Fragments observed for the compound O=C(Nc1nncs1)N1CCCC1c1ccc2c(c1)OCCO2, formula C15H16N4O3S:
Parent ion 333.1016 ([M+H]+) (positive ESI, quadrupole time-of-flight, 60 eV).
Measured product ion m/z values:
102.0125 (999), 174.0680 (752), 117.0702 (721), 115.0548 (702), 118.0419 (629), 149.0602 (629), 189.0918 (478), 105.0700 (377), 133.0653 (351), 91.0549 (345), 163.0400 (305), 145.0658 (249)
